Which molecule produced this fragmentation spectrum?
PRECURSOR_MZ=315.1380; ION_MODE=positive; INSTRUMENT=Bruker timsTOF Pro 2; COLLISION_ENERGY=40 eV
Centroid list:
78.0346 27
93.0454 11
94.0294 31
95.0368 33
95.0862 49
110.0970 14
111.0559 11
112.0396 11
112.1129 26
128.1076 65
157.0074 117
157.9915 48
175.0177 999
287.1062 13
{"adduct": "[M+H]+", "formula": "C14H22N2O4S", "groups": "alcohol, sulfonamide, pyridine", "smiles": "CCOc1ccc(S(=O)(=O)NC2CCC(CO)CC2)cn1"}
